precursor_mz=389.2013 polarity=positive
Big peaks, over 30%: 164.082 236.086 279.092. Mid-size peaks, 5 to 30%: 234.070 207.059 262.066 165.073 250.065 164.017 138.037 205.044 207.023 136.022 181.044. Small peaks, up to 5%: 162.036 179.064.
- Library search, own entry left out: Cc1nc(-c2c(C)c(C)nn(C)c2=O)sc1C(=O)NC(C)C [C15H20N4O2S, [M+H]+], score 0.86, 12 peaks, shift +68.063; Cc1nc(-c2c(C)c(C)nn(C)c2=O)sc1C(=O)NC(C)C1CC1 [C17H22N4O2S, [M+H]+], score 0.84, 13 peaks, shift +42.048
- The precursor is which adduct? [M+H]+
- So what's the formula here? C20H28N4O2S
- Elemental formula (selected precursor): C20H29N4O2S+
- Fragment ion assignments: 236.086 C11H14N3OS+; 234.070 C11H12N3OS+; 207.059 C10H11N2OS+
- Predicted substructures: amide, thiazole
- Best-matching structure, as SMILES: Cc1nc(-c2c(C)c(C)nn(C)c2=O)sc1C(=O)NC1(C)CCCCCC1
- Which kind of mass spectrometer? Bruker timsTOF Pro 2
- Collision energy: 60 eV
- Collision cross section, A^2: 199.4
